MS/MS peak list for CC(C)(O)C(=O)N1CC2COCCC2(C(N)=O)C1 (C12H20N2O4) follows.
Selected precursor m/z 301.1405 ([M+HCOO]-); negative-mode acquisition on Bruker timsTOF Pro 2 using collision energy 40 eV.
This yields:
126.0579 74
169.0976 999
197.0916 55
Ion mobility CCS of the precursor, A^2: 164.6
